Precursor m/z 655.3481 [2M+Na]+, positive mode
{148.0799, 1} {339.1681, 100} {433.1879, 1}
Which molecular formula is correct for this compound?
C18H24N2O3
What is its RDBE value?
8
MS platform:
Bruker timsTOF Pro 2
CE:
stepped 20/40/60 eV
CCS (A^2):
253.2
